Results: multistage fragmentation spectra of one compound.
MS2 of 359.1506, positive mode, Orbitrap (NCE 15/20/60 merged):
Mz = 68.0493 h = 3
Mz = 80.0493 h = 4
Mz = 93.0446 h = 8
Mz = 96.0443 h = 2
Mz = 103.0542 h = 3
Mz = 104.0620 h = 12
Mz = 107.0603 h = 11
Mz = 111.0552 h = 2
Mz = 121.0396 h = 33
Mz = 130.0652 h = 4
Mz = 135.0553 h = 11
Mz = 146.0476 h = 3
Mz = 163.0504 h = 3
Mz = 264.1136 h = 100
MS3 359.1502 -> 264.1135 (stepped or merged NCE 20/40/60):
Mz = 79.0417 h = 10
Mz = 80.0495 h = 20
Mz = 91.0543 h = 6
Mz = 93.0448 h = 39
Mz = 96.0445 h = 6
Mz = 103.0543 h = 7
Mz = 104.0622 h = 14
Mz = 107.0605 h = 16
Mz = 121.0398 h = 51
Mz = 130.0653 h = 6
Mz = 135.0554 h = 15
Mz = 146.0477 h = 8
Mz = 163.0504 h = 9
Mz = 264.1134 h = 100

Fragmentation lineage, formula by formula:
C21H19N4O2+ -(C5H5NO)-> C16H14N3O+
Adduct	[M+H]+
Formula	C21H18N4O2
Smiles	Nc1ncccc1-c1cc(Cc2ccc(COc3ccccn3)cc2)no1
